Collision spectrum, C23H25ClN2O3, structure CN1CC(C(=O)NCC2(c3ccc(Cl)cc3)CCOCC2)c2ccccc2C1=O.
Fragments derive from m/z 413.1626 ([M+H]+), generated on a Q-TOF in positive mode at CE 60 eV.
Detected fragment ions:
- large (over 30%): 125.0161,128.0590,134.0611,145.0292,160.0769
- medium (5 to 30%): 116.0515,127.0551,163.0316
